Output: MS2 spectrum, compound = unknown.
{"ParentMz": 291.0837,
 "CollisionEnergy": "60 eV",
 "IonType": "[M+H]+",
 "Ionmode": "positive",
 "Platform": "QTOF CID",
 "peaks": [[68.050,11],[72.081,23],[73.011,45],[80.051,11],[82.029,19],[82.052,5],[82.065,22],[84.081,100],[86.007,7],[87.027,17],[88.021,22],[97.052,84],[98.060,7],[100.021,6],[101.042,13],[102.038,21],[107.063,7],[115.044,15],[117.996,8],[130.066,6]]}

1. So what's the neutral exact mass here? 290.0759
2. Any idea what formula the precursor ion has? C11H19N2O3S2+
3. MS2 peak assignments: 97.052 C5H7NO+, 88.021 C3H6NS+, 84.081 C5H10N+, 73.011 C3H5S+, 72.081 C4H10N+
4. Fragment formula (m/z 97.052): C5H7NO+
5. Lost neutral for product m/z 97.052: C6H12NO2S2
6. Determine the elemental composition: C11H18N2O3S2
7. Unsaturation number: 4
8. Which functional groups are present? sulfonamide, thioether
9. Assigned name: 4-[(3,5-dimethyl-1,2-oxazol-4-yl)sulfonyl]-2,2-dimethylthiomorpholine
10. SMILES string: Cc1noc(C)c1S(=O)(=O)N1CCSC(C)(C)C1
